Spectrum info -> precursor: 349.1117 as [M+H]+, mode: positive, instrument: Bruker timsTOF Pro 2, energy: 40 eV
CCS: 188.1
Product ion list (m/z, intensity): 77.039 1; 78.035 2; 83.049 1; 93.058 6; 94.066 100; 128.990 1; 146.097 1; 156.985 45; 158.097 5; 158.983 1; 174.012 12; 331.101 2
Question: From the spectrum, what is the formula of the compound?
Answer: C18H18ClFN2O2
Question: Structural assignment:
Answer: O=C(c1ccc(F)cc1Cl)N1CCC(O)(Cc2ccncc2)CC1
